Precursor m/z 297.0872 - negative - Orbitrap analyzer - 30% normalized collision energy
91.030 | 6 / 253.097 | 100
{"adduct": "[M-H]-", "formula": "C16H14N2O4", "neutral_losses": "CO2 (carbon dioxide) to 253.097", "class": "Benzopyrans / 1-benzopyrans", "groups": "carboxylic acid; benzene ring; pyridine", "name": "amlexanox", "smiles": "CC(C)c1ccc2oc3nc(N)c(C(=O)O)cc3c(=O)c2c1"}
